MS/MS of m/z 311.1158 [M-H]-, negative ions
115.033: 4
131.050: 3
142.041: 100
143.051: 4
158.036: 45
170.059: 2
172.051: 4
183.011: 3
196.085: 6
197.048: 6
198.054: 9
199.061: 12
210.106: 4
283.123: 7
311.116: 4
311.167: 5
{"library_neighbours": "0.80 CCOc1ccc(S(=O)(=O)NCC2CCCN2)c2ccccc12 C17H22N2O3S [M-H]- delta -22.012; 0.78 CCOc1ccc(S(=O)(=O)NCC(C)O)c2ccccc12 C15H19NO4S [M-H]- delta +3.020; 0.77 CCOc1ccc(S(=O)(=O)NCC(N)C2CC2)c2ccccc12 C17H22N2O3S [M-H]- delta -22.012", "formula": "C16H16N4O3", "neutral_losses": "CO (carbon monoxide) to 283.123", "smiles": "O=C(Nc1cccc2[nH]cnc12)c1coc(C2CCOCC2)n1", "name": "N-(1H-1,3-benzodiazol-4-yl)-2-(oxan-4-yl)-1,3-oxazole-4-carboxamide", "instrument": "Bruker timsTOF Pro 2", "collision_energy": "40 eV", "ccs": "201.8"}
